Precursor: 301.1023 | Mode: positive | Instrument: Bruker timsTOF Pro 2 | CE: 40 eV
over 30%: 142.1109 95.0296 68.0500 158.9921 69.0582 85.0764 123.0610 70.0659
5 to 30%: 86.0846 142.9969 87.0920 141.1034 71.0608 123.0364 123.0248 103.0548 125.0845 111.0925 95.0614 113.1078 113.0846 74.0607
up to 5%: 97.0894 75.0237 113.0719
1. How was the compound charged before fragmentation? [M+H]+
2. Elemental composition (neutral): C13H17FN2O3S
3. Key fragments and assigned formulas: 158.9921 C6H4FO2S+; 142.1109 C7H14N2O+; 95.0296 C6H4F+; 86.0846 C4H10N2+; 85.0764 C4H9N2+; 70.0659 C4H8N+; 69.0582 C4H7N+; 68.0500 C4H6N+
4. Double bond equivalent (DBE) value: 6
5. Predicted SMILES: CC(C(=O)N1CCC(N)C1)S(=O)(=O)c1ccc(F)cc1
